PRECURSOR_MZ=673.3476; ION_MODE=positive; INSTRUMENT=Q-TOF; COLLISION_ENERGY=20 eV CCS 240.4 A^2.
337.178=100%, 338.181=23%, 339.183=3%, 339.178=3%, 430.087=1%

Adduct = [2M+H]+
Neutral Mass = 336.1699
Formula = C18H20N6O
Fragments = 337.178 C18H21N6O+
